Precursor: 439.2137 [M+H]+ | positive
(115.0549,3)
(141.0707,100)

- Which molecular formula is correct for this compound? C27H26N4O2
- Give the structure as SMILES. c1cccc(Cn2nc(C(=O)N3CCN(Cc4cccc5ccccc45)CC3)ccc2=O)c1
- Compound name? 2-benzyl-6-{4-[(naphthalen-1-yl)methyl]piperazine-1-carbonyl}-2,3-dihydropyridazin-3-one
- Which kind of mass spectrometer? Bruker timsTOF Pro 2
- Which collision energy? 40 eV
- CCS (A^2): 206.3
